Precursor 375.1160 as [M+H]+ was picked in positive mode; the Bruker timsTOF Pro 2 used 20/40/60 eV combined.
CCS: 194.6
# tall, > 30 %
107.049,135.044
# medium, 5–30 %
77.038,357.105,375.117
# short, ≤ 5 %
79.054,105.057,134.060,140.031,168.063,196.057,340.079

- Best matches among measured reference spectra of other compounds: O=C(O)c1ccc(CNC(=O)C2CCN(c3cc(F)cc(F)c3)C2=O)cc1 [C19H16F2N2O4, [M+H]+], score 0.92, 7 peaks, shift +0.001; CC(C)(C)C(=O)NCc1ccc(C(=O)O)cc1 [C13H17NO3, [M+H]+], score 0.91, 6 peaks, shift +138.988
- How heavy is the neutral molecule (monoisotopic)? 374.1078
- Molecular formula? C19H16F2N2O4
- Assign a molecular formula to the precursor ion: C19H17F2N2O4+
- Identify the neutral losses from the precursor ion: H2O (water) to 357.105
- What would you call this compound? 4-({[1-(3,4-difluorophenyl)-2-oxopyrrolidin-3-yl]formamido}methyl)benzoic acid
- Propose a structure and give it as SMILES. O=C(O)c1ccc(CNC(=O)C2CCN(c3ccc(F)c(F)c3)C2=O)cc1
